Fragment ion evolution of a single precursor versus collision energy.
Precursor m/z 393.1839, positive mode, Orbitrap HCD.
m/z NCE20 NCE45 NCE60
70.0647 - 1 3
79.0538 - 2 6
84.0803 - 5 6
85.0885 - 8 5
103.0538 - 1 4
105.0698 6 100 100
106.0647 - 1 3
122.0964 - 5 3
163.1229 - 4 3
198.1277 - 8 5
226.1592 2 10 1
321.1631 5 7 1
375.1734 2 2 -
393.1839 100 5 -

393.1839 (C20H29N2O4S+) rules the low-energy spectrum, and 105.0698 (C8H9+) rules the high-energy one.
Which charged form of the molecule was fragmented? [M+H]+
Suggest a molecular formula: C20H28N2O4S
Putative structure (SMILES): CC1OC2(CC3CCC(C2)N3S(=O)(=O)CCc2ccccc2)CN(C)C1=O
